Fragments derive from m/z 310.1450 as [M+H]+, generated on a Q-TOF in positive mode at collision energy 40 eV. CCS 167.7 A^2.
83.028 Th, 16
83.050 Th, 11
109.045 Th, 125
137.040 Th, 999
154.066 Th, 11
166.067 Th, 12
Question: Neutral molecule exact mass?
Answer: 309.1376
Question: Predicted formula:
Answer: C16H20FNO4
Question: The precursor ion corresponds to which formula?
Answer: C16H21FNO4+
Question: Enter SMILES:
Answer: Cc1ccc(F)c(C(=O)N(CCC(=O)O)C2CCOCC2)c1
